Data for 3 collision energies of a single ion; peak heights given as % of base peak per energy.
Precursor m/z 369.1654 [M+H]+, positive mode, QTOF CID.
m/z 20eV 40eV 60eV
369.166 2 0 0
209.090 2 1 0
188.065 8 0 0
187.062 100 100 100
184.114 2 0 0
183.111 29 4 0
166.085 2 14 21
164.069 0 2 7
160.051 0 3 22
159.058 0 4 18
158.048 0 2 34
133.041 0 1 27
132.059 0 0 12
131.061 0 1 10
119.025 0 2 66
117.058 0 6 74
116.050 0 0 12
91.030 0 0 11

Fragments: 187.062 C9H7N4O+; 183.111 C7H14F3N2+; 166.085 C7H11F3N+; 160.051 C8H6N3O+; 133.041 C7H5N2O+; 119.025 C6H3N2O+
Formula: C16H19F3N6O
Smiles: O=C(NCC1CCN(CC(F)(F)F)C1)Nc1ccc(-n2cccn2)nc1
